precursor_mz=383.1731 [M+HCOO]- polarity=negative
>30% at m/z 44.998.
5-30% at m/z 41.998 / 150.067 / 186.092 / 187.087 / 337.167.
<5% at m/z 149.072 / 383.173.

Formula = C19H22N4O2
Precursor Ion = C20H23N4O4-
Smiles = Cc1ccc(N2CC(NC(=O)NCc3ccccn3)CC2=O)cc1C
Instrument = Orbitrap ID-X, MSn scans merged into one pseudo-MS2
Collision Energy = stepped or merged NCE 15/20/40/60
